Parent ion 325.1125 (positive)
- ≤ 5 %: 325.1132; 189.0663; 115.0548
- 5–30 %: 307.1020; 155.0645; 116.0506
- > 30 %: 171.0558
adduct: [M+H]+
candidate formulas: C17H16N4OS (+2.3 ppm), C9H17F5N4OS (+2.8 ppm), C9H12F4N8O (-5.5 ppm), C9H15ClF2N8O (+8.3 ppm), C21H18ClF (-8.9 ppm); 63 CHNOPSFCl formulas within 10 ppm
formula: C17H16N4OS
precursor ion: C17H17N4OS+
smiles: n1[nH]c(-c2ccccc2)cc1C(=O)Nc1nc2c(s1)CCCC2
instrument: Bruker timsTOF Pro 2
collision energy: 40 eV
ccs: 180.0
